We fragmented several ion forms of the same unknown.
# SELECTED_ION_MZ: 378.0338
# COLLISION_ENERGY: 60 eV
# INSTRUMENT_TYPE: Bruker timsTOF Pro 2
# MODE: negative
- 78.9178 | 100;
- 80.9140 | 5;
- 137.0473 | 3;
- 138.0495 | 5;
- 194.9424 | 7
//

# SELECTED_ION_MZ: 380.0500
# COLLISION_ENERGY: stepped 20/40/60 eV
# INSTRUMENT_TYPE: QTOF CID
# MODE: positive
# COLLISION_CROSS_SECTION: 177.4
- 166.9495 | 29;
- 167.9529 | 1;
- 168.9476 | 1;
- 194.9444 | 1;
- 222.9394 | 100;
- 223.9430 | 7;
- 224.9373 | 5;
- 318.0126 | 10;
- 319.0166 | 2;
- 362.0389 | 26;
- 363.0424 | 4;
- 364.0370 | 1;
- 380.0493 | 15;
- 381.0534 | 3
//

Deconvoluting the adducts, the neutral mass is 379.0411 from 378.0338 as [M-H]-; 379.0427 from 380.0500 as [M+H]+.
MolecularFormula: C17H18BrNO4. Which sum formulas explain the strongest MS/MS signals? from the [M+H]+ precursor, 362.0389 C17H17BrNO3+, 318.0126 C15H13BrNO2+, 222.9394 C9H4BrO2+, 166.9495 C7H4Br+. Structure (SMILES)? O=C(O)CCC1CCCN(C(=O)c2cc3cccc(Br)c3o2)C1.
